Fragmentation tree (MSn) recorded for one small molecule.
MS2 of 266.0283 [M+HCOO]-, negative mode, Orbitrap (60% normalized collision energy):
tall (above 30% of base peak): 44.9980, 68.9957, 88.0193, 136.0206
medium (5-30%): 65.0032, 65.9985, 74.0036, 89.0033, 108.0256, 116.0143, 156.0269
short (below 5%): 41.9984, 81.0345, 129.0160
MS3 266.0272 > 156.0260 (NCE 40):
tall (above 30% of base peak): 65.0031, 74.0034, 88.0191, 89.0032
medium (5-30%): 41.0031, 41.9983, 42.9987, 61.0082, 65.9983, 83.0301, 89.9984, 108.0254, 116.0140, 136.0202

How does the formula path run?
C9H7F3NO5- -(C2H3FO4)-> C7H4F2NO-
Which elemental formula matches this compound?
C8H6F3NO3
Give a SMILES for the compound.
O=C(O)c1cccn(CC(F)(F)F)c1=O
